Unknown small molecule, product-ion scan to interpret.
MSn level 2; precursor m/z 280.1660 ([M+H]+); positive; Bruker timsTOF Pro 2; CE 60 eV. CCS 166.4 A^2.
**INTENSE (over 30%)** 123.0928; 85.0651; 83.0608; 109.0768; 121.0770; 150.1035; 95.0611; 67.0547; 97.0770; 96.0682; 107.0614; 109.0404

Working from [M+H]+: M = 280.1660 - 1.0073 = 279.1587 Da.
Taking C14H21N3O3 from the 10 candidates at 10 ppm (+1.5 ppm error, RDBE 6).
Sub-formulas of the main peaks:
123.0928 C7H11N2+, loss of C7H11NO3
121.0770 C7H9N2+, loss of C7H13NO3
109.0768 C6H9N2+, loss of C8H13NO3
85.0651 C5H9O+, loss of C9H13N3O2
83.0608 C4H7N2+, loss of C10H15NO3
Fragment-to-structure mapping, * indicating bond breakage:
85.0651 *C1CCCCO1
83.0608 *c1nccn1C
Identity: N-[(2S,3S)-2-(1-methyl-1H-imidazol-2-yl)oxolan-3-yl]oxane-2-carboxamide, C14H21N3O3, structure n1ccn(C)c1C1OCCC1NC(=O)C1CCCCO1.
